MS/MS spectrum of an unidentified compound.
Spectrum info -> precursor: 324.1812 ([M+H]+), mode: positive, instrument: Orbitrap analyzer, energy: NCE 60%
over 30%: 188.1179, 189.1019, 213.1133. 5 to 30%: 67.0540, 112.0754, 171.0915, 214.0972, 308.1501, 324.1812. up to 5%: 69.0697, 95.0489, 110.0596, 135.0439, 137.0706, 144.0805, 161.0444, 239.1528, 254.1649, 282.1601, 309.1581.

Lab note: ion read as [M+H]+, so M = 324.1812 - 1.0073 = 323.1739 Da.
5 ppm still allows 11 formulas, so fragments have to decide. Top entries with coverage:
C14H26FNO6 -1.5 ppm, 55%
C10H22F5N5O -1.6 ppm, 48%
C18H21N5O -2.1 ppm, 99%
C10H23ClFN9 -3.0 ppm, 31%
Checked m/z 188.1179 again - fits C11H14N3+ under C18H21N5O, nothing fits under C14H26FNO6.
Top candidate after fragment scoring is C18H21N5O at -2.1 ppm with RDBE 11.
Breaking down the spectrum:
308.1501 C17H18N5O+, loss of CH4
188.1179 C11H14N3+, loss of C7H8N2O
171.0915 C11H11N2+, loss of C7H11N3O
The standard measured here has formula C18H21N5O and structure Cc1cc2nc(Nc3nc(=O)cc(C(C)C)[nH]3)nc(C)c2cc1C.
